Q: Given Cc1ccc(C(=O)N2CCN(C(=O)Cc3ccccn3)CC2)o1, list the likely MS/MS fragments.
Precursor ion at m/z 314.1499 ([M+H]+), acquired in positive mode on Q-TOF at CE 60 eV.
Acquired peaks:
abundant (>30%): 92.0499,109.0289. less abundant (5-30%): 65.0392. low abundance (<5%): 120.0449.
Collision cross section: 164.6
